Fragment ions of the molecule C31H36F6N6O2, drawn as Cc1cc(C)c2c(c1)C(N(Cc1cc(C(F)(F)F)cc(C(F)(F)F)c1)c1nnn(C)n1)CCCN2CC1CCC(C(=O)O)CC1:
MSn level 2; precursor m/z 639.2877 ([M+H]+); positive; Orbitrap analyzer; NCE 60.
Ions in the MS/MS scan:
(67.0542,14)
(95.0855,89)
(144.0808,3)
(145.0886,5)
(146.0964,29)
(158.0965,6)
(159.1043,17)
(173.1201,8)
(174.1279,100)
(188.1436,8)
(263.1180,3)
(314.2117,4)
